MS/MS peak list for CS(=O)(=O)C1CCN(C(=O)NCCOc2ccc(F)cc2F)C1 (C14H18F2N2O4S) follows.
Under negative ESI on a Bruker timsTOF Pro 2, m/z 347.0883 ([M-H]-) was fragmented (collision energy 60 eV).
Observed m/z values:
strong [>30%]: m/z 129.0151
medium [5-30%]: m/z 89.0024 [C6HO-], 109.0093 [C6H2FO-]
Ion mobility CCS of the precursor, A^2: 179.3
